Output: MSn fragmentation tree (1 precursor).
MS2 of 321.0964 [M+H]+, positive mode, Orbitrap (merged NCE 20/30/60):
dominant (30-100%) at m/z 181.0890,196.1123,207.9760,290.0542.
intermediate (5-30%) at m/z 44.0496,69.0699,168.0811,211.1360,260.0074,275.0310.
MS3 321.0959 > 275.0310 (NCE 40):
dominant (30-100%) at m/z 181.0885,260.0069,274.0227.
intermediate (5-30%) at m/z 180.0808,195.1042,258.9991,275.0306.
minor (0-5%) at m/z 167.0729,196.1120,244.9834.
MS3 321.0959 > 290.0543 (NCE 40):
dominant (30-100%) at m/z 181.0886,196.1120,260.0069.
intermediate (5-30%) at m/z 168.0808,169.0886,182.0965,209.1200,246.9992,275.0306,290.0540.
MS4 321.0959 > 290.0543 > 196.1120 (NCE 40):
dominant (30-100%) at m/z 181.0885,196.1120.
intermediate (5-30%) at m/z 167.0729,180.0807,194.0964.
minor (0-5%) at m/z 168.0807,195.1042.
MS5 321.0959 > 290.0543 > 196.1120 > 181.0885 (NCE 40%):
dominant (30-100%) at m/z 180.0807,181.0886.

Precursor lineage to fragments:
C16H22BrN2+ -(C2H8N)-> C14H14BrN+
C16H22BrN2+ -(CH5N)-> C15H17BrN+ -(CH3Br)-> C14H14N+ -(CH3)-> C13H11N+
Identify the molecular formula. C16H21BrN2. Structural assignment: C=CC(C)(C)c1[nH]c2cc(Br)ccc2c1CCNC. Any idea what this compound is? desformylflustrabromine. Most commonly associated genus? Flustra.
